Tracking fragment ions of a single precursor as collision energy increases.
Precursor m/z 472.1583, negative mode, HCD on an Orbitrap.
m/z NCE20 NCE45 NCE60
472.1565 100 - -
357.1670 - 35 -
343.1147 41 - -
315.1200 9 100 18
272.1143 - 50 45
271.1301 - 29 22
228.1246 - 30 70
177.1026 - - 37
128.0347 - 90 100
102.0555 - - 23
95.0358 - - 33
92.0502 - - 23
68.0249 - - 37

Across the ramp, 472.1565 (C20H22N7O7-) is the base peak at the low end and 128.0347 (C5H6NO3-) at the high end.
ADDUCT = [M-H]-
FORMULA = C20H23N7O7
SMILES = Nc1nc(=O)c2c([nH]1)NCC(CNc1ccc(C(=O)NC(CCC(=O)O)C(=O)O)cc1)N2C=O
NAME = Calcium levofolinate
MAIN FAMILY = Hominidae
